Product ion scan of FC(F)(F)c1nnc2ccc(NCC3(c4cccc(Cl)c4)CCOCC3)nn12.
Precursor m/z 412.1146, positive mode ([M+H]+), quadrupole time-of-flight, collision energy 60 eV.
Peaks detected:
peaks = [(125.016,183),(129.071,59),(141.027,252),(169.033,649),(184.044,139),(189.039,1000,"C6H4F3N4+"),(204.050,236)]
